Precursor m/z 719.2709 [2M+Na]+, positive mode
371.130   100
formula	C17H18F2N4O2
instrument	Bruker timsTOF Pro 2
collision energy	20 eV
ccs	256.4
